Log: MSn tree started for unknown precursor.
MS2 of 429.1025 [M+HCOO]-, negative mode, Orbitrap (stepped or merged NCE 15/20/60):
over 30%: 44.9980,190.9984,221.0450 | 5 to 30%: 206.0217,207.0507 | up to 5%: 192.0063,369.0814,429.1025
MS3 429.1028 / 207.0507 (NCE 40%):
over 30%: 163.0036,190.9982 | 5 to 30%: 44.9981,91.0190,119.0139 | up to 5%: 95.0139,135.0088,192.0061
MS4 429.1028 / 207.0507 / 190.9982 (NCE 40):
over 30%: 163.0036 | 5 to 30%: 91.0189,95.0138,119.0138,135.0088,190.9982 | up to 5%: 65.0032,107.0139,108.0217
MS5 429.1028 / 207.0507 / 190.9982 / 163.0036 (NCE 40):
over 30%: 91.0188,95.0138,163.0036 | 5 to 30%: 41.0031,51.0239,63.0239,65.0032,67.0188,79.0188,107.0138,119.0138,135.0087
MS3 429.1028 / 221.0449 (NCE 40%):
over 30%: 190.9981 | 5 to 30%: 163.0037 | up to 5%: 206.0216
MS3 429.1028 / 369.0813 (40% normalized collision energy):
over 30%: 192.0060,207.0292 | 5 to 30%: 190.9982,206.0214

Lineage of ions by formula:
C18H21O12-, minus C7H12O7 gives C11H9O5-
C18H21O12-, minus C2H4O2 gives C16H17O10-
FORMULA: C17H20O10
CLASS: Phenylpropanoids and polyketides > Coumarins and derivatives > Coumarin glycosides
SMILES: OCC1OC(Oc2c(OC)c(OC)cc3ccc(=O)oc23)C(O)C(O)C1O
NAME: 6,7-dimethoxy-8-[(2S,3R,4S,5S,6R)-3,4,5-trihydroxy-6-(hydroxymethyl)oxan-2-yl]oxychromen-2-one
